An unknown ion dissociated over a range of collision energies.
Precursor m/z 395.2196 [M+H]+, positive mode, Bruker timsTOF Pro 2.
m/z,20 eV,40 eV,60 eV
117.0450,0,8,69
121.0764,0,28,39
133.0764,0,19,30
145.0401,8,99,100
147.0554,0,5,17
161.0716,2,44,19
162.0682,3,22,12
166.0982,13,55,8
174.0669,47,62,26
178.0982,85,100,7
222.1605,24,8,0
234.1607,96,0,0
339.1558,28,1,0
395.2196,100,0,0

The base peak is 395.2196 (C21H27N6O2+) when the collision energy is low and 145.0401 (C8H5N2O+) when it is high.
Q: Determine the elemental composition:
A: C21H26N6O2
Q: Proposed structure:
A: Cn1cc(C2C(CNC(=O)c3ccn4cncc4c3)CC(=O)N2C(C)(C)C)cn1
